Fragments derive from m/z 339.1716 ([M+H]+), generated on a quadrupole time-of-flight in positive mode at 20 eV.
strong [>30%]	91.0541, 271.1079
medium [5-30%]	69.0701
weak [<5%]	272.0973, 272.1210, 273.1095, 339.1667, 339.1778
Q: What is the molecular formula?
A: C20H22N2O3
Q: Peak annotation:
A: 271.1079 C15H15N2O3+, 91.0541 C7H7+, 69.0701 C5H9+
Q: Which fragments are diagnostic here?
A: 91.0541 = benzyl/tropylium
Q: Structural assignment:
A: C(c1ccccc1)N(C(=O)c1ccc(C(=O)O)c(C)n1)C(C)C1CC1
